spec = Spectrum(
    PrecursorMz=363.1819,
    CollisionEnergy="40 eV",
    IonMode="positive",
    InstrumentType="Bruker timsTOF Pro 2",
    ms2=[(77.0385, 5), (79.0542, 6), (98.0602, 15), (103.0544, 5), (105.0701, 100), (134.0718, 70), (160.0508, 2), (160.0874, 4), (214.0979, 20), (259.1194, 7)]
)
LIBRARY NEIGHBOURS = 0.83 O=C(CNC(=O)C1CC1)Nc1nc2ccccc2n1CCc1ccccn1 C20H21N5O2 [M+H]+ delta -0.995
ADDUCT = [M+H]+
FORMULA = C21H22N4O2
DIAGNOSTIC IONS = 77.0385 = phenyl
GROUPS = amide; lactam; benzene ring; imidazole
NAME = (2R)-6-oxo-N-[1-(1-phenylethyl)-1H-1,3-benzodiazol-2-yl]piperidine-2-carboxamide
SMILES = c1(NC(=O)C2CCCC(=O)N2)nc2ccccc2n1C(C)c1ccccc1
